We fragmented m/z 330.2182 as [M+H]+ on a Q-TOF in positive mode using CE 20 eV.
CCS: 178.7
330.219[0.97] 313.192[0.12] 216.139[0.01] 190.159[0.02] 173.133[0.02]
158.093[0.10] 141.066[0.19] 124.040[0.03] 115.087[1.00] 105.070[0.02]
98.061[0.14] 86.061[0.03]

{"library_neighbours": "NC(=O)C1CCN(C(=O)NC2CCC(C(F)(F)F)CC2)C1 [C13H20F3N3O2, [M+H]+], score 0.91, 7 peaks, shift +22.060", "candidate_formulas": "C12H27N9S (-0.3 ppm), C19H27N3O2 (+1.8 ppm), C9H25F2N9O2 (+3.0 ppm), C16H31ClF3N (+3.7 ppm); 20 CHNOPSFCl formulas within 10 ppm", "formula": "C19H27N3O2", "fragments": "141.066 C6H9N2O2+, 115.087 C5H11N2O+, 98.061 C5H8NO+", "groups": "amide, urea, benzene ring, pyrrolidine", "smiles": "Cc1cccc(C2(CNC(=O)N3CCC(C(N)=O)C3)CCCC2)c1", "name": "N1-{[1-(3-methylphenyl)cyclopentyl]methyl}pyrrolidine-1,3-dicarboxamide"}
